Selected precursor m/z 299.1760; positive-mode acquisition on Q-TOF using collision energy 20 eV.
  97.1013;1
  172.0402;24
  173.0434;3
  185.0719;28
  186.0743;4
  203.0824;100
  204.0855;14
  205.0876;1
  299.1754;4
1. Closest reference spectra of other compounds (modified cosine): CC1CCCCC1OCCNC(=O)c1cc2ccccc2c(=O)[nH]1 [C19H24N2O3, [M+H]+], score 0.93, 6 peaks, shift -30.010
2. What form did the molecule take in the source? [M+H]+
3. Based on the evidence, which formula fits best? C18H22N2O2
4. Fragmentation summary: 203.0824 C11H11N2O2+; 185.0719 C11H9N2O+; 172.0402 C10H6NO2+
5. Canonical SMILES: CN(C(=O)c1cc2ccccc2[nH]c1=O)C1CCCCCC1
